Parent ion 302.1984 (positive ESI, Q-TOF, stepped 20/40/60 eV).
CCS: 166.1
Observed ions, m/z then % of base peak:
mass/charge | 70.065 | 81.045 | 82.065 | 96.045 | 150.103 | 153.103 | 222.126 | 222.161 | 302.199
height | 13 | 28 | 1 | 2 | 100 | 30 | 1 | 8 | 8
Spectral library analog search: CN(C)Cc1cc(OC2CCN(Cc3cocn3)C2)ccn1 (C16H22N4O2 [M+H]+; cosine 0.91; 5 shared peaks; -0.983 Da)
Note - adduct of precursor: [M+H]+
Elemental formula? C16H23N5O
Annotate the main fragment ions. 153.103 C8H13N2O+, 150.103 C8H12N3+, 81.045 C4H5N2+
Rings/DBs: 8
Candidate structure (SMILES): CN(C)Cc1cc(OC2CCN(Cc3c[nH]cn3)C2)ccn1
